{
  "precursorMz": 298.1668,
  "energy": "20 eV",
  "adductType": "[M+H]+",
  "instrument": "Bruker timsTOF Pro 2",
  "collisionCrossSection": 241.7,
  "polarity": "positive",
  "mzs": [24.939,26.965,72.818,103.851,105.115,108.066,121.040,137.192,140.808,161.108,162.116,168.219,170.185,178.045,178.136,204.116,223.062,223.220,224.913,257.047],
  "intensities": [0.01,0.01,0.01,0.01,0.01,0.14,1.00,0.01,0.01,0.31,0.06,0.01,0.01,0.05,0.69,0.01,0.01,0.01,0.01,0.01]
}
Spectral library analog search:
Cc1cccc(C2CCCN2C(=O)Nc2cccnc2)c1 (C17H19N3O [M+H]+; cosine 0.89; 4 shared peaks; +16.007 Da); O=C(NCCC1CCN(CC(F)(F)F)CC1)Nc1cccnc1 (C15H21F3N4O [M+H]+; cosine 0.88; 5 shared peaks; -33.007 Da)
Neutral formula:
C16H19N5O
Annotate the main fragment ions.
178.136 C10H16N3+; 161.108 C10H13N2+; 121.040 C6H5N2O+
Annotated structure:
C1CN(c2ccccn2)CCC1NC(=O)Nc1cccnc1
